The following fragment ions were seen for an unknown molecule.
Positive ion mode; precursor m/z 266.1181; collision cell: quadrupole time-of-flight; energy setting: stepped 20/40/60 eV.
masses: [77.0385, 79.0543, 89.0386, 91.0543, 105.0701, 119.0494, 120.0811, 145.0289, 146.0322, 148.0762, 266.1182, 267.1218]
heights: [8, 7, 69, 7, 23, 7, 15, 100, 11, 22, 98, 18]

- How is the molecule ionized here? [M+H]+
- Predicted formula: C17H15NO2
- Tentative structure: Cc1ccc(C)c(NC(=O)c2cc3ccccc3o2)c1
